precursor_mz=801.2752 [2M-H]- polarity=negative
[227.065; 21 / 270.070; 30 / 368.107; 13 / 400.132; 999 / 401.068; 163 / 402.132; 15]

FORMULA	C20H23N3O4S
SMILES	COCC(C)(CC(=O)O)NC(=O)c1cc2c(C)nn(Cc3ccccc3)c2s1
INSTRUMENT	Bruker timsTOF Pro 2
COLLISION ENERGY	20/40/60 eV combined
CCS	273.5
